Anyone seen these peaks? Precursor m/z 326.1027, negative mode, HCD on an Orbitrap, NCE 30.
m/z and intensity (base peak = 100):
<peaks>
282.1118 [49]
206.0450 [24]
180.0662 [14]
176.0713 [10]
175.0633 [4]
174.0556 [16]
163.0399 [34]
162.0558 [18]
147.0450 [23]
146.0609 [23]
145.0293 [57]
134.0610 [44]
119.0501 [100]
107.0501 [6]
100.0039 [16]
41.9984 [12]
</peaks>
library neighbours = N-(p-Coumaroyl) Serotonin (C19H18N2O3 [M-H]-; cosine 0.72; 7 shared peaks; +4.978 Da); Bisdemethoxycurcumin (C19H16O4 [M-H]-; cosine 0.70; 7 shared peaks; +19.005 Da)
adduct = [M-H]-
candidate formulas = C13H17F4NO4 (+1.9 ppm), C18H17NO5 (-2.1 ppm), C13H20F3NO3S (-5.0 ppm); 26 CHNOPSFCl formulas within 5 ppm
formula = C18H17NO5
class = Carboxylic acids and derivatives / Amino acids, peptides, and analogues
groups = carboxylic acid, amide, phenol, benzene ring
smiles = O=C(C=Cc1ccc(O)cc1)NC(Cc1ccc(O)cc1)C(=O)O
name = (2S)-3-(4-hydroxyphenyl)-2-[3-(4-hydroxyphenyl)prop-2-enamido]propanoic acid
reported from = Theobroma cacao, Allium atroviolaceum
